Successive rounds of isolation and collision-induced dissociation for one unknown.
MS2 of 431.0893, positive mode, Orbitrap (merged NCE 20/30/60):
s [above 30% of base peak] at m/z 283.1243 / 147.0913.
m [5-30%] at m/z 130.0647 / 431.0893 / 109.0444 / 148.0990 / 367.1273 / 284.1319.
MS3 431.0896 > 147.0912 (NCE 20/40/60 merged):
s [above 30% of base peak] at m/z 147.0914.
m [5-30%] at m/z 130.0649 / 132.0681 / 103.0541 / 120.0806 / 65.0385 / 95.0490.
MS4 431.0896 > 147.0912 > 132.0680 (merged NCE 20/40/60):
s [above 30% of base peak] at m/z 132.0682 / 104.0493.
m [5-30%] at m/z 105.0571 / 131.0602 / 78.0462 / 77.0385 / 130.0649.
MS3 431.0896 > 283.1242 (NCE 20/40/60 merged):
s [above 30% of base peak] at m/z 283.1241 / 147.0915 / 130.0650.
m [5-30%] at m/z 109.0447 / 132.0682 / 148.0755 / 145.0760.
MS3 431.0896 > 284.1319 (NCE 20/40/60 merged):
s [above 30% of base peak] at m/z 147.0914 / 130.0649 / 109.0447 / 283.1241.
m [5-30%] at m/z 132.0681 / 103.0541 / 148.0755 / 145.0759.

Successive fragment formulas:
C21H20FN2O3S2+ -(C12H9FO3S2)-> C9H11N2+ -(CH3)-> C8H8N2+
C21H20FN2O3S2+ -(C4H4O2S2)-> C17H16FN2O+
C21H20FN2O3S2+ -(C4H3O2S2)-> C17H17FN2O+
- Precursor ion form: [M+H]+
- Chemical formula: C21H19FN2O3S2
- SMILES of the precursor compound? c1cc(F)ccc1CC(=O)Nc1ccc2c(c1)N(S(=O)(=O)c1cccs1)CCC2
